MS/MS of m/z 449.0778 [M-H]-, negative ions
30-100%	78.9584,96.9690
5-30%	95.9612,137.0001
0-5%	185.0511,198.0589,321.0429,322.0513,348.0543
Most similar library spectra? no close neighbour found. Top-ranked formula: C17H16FN6O6P. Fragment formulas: 96.9690 H2O4P-; 95.9612 HO4P-; 78.9584 O3P-. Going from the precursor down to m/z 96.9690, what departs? C17H13FN6O2. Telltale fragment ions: 96.9690 = dihydrogen phosphate; 78.9584 = metaphosphate. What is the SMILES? Cn1nnc(-c2ccc(-c3ccc(N4CC(COP(=O)(O)O)OC4=O)cc3F)cn2)n1. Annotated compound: Tedizolid phosphate. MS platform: Orbitrap ID-X. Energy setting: NCE 60%.
